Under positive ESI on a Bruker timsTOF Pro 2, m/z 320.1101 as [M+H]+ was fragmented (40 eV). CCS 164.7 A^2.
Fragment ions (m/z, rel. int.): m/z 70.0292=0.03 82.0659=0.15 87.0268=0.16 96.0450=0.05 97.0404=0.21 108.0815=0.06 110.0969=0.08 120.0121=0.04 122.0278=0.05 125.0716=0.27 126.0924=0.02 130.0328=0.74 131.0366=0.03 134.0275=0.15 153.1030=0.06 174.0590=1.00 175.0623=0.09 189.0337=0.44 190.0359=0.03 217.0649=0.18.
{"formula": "C12H21N3O3S2", "smiles": "O=C(N1CCSCC1)N1CCC(N2CCCS2(=O)=O)C1", "name": "2-[1-(thiomorpholine-4-carbonyl)pyrrolidin-3-yl]-1lambda6,2-thiazolidine-1,1-dione"}
